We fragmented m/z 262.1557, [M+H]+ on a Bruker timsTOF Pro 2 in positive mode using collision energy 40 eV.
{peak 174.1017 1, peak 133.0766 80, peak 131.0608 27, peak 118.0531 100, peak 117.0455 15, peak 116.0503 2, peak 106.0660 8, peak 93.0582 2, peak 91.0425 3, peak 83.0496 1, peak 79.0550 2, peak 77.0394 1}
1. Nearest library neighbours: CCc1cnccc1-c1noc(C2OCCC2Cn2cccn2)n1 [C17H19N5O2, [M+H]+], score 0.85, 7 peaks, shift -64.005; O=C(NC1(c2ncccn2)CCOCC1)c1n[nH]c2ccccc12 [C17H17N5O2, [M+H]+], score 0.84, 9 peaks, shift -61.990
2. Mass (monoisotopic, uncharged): 261.1477
3. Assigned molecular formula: C14H19N3O2
4. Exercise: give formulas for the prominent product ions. 133.0766 C8H9N2+; 131.0608 C8H7N2+; 118.0531 C7H6N2+
5. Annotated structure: CCC1(C(=O)NC(c2ncccn2)C2CC2)COC1
